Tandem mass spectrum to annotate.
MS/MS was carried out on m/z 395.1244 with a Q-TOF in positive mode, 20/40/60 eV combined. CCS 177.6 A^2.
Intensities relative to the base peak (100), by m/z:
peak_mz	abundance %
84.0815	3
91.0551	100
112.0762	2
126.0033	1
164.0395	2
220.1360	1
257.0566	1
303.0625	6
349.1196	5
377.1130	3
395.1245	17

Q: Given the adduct [M+H]+, what is the neutral mass? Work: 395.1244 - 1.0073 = 394.1171 Da.
Mass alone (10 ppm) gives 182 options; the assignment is C16H21F3N2O4S, error -0.7 ppm, RDBE 6.
Observed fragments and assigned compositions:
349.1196 C15H20F3N2O2S+, loss of formic acid (or H2O + CO) (CH2O2)
303.0625 C9H14F3N2O4S+, loss of toluene (C7H8)
Putative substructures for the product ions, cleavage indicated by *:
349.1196 *C1CCN(S(=O)(=O)N(CCC(F)(F)F)Cc2ccccc2)CC1
303.0625 *N(CCC(F)(F)F)S(=O)(=O)N1CCC(C(=O)O)CC1
Result: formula C16H21F3N2O4S, SMILES O=C(O)C1CCN(S(=O)(=O)N(CCC(F)(F)F)Cc2ccccc2)CC1
